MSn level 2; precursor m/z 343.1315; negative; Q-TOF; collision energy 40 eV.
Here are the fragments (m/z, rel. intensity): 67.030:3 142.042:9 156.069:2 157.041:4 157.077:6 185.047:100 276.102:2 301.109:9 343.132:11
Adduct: [M-H]-
What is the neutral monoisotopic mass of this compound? 344.1386
Which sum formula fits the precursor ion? C19H15N6O-
What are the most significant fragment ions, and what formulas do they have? 185.047 C9H5N4O-; 157.077 C10H9N2-; 142.042 C8H4N3-
Which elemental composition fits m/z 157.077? C10H9N2-
The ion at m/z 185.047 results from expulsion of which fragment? C10H10N2
Top-ranked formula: C19H16N6O
Compute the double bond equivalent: 15
Functional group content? amide; benzene ring; imidazole
Name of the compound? 3-[(1H-imidazol-1-yl)methyl]-N-[3-(4H-1,2,4-triazol-3-yl)phenyl]benzamide
Elucidated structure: O=C(Nc1cccc(-c2nnc[nH]2)c1)c1cccc(Cn2ccnc2)c1
